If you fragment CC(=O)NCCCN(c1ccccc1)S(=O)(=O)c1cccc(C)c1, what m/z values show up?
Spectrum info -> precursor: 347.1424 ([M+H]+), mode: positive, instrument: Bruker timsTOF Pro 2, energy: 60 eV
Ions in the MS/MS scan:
M/Z	Abundance
132.081	95
120.081	43
106.066	999
104.050	27
100.076	35
93.058	52
79.054	49
77.039	86
Collision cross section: 172.6
